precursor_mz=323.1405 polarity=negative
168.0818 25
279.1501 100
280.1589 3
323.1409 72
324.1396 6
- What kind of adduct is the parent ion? [M-H]-
- What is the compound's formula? C19H20N2O3
- Key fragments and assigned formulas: 279.1501 C18H19N2O-, 168.0818 C12H10N-
- Hydrogen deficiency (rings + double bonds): 11
- Which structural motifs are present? carboxylic acid, amide, benzene ring, pyridine, piperidine
- Translate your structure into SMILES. Cc1nc(-c2ccccc2)ccc1C(=O)N1CCCC(C(=O)O)C1
- Which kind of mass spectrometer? Bruker timsTOF Pro 2
- Collision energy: 20 eV
- CCS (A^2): 193.5
